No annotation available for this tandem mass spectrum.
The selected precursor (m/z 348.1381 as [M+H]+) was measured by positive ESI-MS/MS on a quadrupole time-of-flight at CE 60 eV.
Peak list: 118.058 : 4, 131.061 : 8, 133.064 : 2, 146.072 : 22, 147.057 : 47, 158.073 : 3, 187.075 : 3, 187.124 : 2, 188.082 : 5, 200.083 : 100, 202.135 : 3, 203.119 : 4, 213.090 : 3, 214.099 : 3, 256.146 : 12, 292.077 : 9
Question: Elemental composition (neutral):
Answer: C17H21N3O3S
Question: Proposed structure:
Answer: O=S1(=O)CCC(c2nc(-c3ccc(N4CCCCC4)cc3)no2)C1
